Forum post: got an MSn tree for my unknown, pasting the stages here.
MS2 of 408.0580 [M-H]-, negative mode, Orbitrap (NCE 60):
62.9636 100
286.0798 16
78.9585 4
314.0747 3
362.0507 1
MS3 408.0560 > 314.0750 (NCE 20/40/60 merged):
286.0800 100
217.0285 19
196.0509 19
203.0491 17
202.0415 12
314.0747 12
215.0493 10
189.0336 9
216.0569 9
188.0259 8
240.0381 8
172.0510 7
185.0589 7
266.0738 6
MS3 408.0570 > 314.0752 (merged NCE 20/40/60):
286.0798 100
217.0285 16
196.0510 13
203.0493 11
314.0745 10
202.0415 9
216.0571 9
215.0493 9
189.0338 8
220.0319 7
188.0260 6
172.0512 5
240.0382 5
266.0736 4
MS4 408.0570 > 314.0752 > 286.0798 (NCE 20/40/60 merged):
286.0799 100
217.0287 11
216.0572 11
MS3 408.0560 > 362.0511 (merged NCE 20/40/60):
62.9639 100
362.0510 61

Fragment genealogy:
C14H14F3N3O6P- -(CH3O3P)-> C13H11F3N3O3- -(CO)-> C12H11F3N3O2-
C14H14F3N3O6P- -(CH2O2)-> C13H12F3N3O4P-
formula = C14H15F3N3O6P
class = Organoheterocyclic compounds > Diazanaphthalenes > Benzodiazines
smiles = O=P(O)(O)Cn1c(=O)c(=O)[nH]c2cc(C(F)(F)F)c(N3CCOCC3)cc21
name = Fanapanel
